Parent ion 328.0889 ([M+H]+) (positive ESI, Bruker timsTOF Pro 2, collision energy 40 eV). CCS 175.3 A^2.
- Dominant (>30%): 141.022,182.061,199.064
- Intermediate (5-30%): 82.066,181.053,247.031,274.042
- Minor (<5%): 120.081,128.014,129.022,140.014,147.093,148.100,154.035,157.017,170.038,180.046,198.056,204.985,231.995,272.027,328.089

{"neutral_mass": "327.0808", "formula": "C14H18ClN3O2S", "fragments": "274.042 C10H13ClN3O2S+, 247.031 C9H12ClN2O2S+, 231.995 C7H7ClN3O2S+, 181.053 C9H10ClN2+, 141.022 C6H6ClN2+, 82.066 C5H8N+", "smiles": "O=S(=O)(c1cnc(N2CC=CCC2)c(Cl)c1)N1CCCC1"}
